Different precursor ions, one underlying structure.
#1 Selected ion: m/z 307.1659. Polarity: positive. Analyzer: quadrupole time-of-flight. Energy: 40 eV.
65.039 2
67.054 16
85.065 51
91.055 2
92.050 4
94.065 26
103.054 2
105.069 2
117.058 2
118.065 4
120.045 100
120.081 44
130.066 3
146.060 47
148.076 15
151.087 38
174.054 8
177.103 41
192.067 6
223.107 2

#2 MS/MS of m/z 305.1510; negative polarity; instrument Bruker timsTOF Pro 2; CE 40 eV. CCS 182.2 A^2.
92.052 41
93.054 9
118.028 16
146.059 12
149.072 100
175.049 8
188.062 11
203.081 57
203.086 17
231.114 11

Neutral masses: 306.1586 from 307.1659 as [M+H]+; 306.1583 from 305.1510 as [M-H]-.
Formula: C16H22N2O4
Fragments: from the [M-H]- precursor, 231.114 C13H15N2O2-, 203.081 C11H11N2O2-, 149.072 C8H9N2O-, 118.028 C7H4NO-, 92.052 C6H6N-
Smiles: CNC(=O)c1ccc(NC(=O)C(C)OCC2CCCO2)cc1
